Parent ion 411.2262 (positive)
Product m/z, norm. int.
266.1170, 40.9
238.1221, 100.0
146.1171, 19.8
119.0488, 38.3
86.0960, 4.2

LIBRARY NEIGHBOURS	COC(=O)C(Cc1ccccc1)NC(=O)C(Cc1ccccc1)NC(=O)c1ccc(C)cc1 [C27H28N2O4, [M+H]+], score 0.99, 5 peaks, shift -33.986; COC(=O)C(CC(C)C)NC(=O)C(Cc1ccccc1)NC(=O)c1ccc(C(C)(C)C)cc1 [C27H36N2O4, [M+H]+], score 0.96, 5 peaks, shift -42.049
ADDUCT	[M+H]+
NEUTRAL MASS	410.2206
FORMULA	C24H30N2O4
PRECURSOR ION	C24H31N2O4+
DIAGNOSTIC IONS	86.0960 = leucine/isoleucine immonium
RDBE	11
GROUPS	ester; amide; methoxy; benzene ring
SMILES	COC(=O)C(CC(C)C)NC(=O)C(Cc1ccccc1)NC(=O)c1ccc(C)cc1
INSTRUMENT	Orbitrap ID-X
COLLISION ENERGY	NCE 20%
